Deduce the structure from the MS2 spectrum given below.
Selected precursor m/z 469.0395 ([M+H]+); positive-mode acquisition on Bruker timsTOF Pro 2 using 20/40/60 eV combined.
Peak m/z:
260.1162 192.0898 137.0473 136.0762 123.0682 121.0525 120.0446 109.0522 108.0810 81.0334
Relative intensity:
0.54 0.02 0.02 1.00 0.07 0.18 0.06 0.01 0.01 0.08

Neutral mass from [M+H]+: 469.0395 - 1.0073 = 468.0322 Da.
Candidate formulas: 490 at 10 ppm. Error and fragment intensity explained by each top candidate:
C14H16N2O14S 0.0 ppm, 100%
C17H13ClN4O10 +0.4 ppm, 100%
C20H18Cl2N2O5S +1.9 ppm, 100%
Tie-break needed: C20H18Cl2N2O5S = C14H16N2O14S on fragment coverage. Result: C20H18Cl2N2O5S (+1.9 ppm, RDBE 12).
Here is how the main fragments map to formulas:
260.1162 C14H16N2O3+, loss of C6H3Cl2O2S
136.0762 C8H10NO+, loss of C12H9Cl2NO4S
120.0446 C7H6NO+, loss of C13H13Cl2NO4S
81.0334 C5H5O+, loss of C15H14Cl2N2O4S
Pieces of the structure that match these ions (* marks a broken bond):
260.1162 *N(CC(=O)NCc1ccco1)c1ccccc1OC
136.0762 *CN(*)c1ccccc1OC
120.0446 *N(*)c1ccccc1OC
81.0334 *Cc1ccco1
The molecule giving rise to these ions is COc1ccccc1N(CC(=O)NCc1ccco1)S(=O)(=O)c1cc(Cl)ccc1Cl (C20H18Cl2N2O5S).
Closely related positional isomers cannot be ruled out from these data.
